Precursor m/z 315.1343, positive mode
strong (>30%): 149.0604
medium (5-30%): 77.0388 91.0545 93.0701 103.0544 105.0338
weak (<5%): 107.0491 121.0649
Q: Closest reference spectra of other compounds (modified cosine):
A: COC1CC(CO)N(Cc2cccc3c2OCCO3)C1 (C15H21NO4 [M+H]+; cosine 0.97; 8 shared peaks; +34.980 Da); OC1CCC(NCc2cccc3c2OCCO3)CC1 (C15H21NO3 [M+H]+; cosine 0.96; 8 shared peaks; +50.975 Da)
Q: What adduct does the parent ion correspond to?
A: [M+H]+
Q: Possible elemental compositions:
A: C17H24ClFS (-0.3 ppm), C10H18N8O2S (-1.0 ppm), C17H18N2O4 (+1.2 ppm), C17H19ClN4 (-8.9 ppm); 48 CHNOPSFCl formulas within 10 ppm
Q: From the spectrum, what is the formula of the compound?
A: C17H18N2O4
Q: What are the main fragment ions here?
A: 149.0604 C9H9O2+, 105.0338 C7H5O+, 77.0388 C6H5+
Q: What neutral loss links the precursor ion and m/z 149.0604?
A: C8H10N2O2
Q: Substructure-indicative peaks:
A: 91.0545 = benzyl/tropylium, 77.0388 = phenyl
Q: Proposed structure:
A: c1ccc2c(c1CNC(=O)Nc1ccc(OC)cc1)OCCO2
Q: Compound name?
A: 1-[(2,3-dihydro-1,4-benzodioxin-5-yl)methyl]-3-(4-methoxyphenyl)urea
Q: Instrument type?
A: Bruker timsTOF Pro 2
Q: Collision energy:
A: 40 eV
Q: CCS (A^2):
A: 174.6
